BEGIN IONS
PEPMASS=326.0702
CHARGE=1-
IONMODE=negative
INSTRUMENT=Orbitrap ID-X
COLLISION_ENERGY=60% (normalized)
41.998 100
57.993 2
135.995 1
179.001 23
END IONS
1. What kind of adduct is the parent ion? [M-H]-
2. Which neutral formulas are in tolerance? C17H14ClN3O2 (+0.1 ppm), C14H17NO6S (-0.6 ppm), C12H11F2N5O4 (-1.3 ppm), C6H17Cl2F2N7O2 (-4.3 ppm); 34 CHNOPSFCl formulas within 5 ppm
3. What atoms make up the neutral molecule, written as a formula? C17H14ClN3O2
4. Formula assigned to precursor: C17H13ClN3O2-
5. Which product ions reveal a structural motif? 41.998 = cyanate
6. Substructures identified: amide, benzene ring, aryl chloride
7. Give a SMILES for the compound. Cc1ccc(-c2nonc2NC(=O)c2cccc(Cl)c2)cc1C
